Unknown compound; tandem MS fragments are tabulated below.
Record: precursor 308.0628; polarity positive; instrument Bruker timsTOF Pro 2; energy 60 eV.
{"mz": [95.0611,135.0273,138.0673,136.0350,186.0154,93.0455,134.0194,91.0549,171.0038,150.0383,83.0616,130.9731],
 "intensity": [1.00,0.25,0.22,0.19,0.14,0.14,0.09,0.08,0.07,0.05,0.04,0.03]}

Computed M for [M+H]+: 308.0628 - 1.0073 = 307.0555
Of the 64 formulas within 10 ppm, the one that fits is C14H14ClN3OS (+3.0 ppm, RDBE 9).
Breaking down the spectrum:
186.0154 C8H9ClNS+, loss of C6H6N2O
136.0350 C8H8S+, loss of C6H7ClN3O
135.0273 C8H7S+, loss of C6H8ClN3O
95.0611 C5H7N2+, loss of C9H8ClNOS
93.0455 C5H5N2+, loss of C9H10ClNOS
Fragment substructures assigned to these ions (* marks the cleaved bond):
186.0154 *NC1CCCc2sc(Cl)cc21
136.0350 *c1cc2c(s1)CCCC2*
135.0273 *c1cc2c(s1)CCCC2*
95.0611 *c1cnc(C)cn1
Hence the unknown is C1CCC(NC(=O)c2cnc(C)cn2)c2cc(Cl)sc21, corresponding to C14H14ClN3OS.
